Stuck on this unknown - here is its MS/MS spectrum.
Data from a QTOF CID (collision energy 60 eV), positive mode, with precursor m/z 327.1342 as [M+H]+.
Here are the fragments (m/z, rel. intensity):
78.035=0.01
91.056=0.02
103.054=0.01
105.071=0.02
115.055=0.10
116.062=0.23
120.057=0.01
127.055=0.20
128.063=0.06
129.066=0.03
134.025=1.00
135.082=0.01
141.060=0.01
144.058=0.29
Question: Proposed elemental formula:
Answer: C18H18N2O4
Question: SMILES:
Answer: COc1cccc(C2CC(O)CN2C(=O)c2cc(C#N)oc2C)c1
